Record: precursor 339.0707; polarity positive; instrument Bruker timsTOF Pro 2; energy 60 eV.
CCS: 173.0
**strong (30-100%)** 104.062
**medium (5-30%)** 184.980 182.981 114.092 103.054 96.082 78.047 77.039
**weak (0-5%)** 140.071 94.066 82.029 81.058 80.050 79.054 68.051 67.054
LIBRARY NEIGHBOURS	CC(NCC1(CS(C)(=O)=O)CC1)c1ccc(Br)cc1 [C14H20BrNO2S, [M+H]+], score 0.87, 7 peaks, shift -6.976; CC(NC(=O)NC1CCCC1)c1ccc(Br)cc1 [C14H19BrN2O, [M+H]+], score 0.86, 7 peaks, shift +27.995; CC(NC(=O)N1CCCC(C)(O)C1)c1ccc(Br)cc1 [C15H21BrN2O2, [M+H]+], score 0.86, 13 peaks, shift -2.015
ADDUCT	[M+H]+
NEUTRAL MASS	338.0630
FORMULA	C15H19BrN2O2
SMILES	CC(NC(=O)N1CC2CCC(C1)O2)c1ccc(Br)cc1
